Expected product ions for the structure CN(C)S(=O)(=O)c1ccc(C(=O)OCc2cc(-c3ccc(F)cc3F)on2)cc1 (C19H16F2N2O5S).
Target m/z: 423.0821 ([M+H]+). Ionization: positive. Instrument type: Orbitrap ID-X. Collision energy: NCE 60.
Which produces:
- +++ (above 30% of base peak): 148.075
- ++ (5-30%): 92.016 [C2H6NOS+],120.080,141.014,212.037 [C9H10NO3S+]
- + (below 5%): 44.049 [C2H6N+],79.054 [C6H7+],105.033 [C7H5O+],167.037
